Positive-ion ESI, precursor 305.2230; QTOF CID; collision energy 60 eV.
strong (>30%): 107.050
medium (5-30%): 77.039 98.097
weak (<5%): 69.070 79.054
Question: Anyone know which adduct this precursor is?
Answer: [M+H]+
Question: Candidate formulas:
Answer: C11H28N8S (-0.1 ppm), C18H28N2O2 (+2.1 ppm), C17H33ClO2 (-3.9 ppm), C13H26F2N6 (-9.8 ppm); 9 CHNOPSFCl formulas within 10 ppm
Question: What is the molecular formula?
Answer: C18H28N2O2
Question: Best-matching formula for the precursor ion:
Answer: C18H29N2O2+
Question: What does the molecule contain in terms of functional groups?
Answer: amide; primary amine; benzene ring; piperidine
Question: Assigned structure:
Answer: CCCOc1ccc(CCC(=O)N2CCC(N)CC2C)cc1
